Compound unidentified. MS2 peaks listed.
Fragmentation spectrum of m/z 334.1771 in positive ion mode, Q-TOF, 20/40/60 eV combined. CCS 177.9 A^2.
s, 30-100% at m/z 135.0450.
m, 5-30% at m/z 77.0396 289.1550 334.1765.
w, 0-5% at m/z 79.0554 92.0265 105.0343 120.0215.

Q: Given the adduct [M+H]+, what is the neutral mass? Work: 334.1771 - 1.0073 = 333.1698 Da.
The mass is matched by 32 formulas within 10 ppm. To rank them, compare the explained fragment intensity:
C14H24FN3O5 -0.5 ppm, 100%
C10H23N9O2S +0.8 ppm, 100%
C17H23N3O4 +2.9 ppm, 100%
Tie-break: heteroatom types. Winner C17H23N3O4 (+2.9 ppm, RDBE 8); runner-up C14H24FN3O5 needs more element kinds.
The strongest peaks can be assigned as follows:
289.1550 C16H21N2O3+, loss of formamide (or NH3 + CO) (CH3NO)
135.0450 C8H7O2+, loss of C9H17N3O2; methylenedioxybenzyl or methoxybenzoyl
77.0396 C6H5+, loss of C11H19N3O4; phenyl
The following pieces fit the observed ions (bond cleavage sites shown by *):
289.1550 *C1(N2CCN(C(=O)c3ccccc3OC)CC2)CCOC1
135.0450 *C(=O)c1ccccc1OC
77.0396 *c1ccccc1*
We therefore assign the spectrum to COc1ccccc1C(=O)N1CCN(C2(C(N)=O)CCOC2)CC1, a compound of formula C17H23N3O4.
